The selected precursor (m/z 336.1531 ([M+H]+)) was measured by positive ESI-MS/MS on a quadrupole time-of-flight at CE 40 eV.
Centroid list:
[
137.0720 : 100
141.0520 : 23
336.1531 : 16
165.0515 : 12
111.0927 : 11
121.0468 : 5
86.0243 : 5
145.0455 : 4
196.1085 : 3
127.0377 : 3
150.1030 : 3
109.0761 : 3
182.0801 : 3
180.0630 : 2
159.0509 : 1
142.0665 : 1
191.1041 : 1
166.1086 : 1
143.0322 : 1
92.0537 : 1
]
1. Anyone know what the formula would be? C17H19F2N3O2
2. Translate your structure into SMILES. Cc1nn(C)c(C)c1C(=O)N1CC(O)CC1c1cc(F)ccc1F
